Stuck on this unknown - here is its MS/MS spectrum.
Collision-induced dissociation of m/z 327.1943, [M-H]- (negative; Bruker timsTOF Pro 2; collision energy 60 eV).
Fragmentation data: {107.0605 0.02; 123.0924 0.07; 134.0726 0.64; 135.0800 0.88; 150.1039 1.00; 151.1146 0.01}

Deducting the [M-H]- adduct from the precursor gives 327.1943 + 1.0073 = 328.2016 Da.
Accurate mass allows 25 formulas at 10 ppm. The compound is C17H24N6O (+1.3 ppm, 9 rings plus double bonds).
What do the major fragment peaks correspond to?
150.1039 C8H12N3-, loss of C9H11N3O
134.0726 C7H8N3-, loss of C10H15N3O
123.0924 C7H11N2-, loss of C10H12N4O
Matched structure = 1-(2-tert-butylpyrimidin-5-yl)-3-{[2-(dimethylamino)pyridin-3-yl]methyl}urea, C17H24N6O, CN(C)c1ncccc1CNC(=O)Nc1cnc(C(C)(C)C)nc1
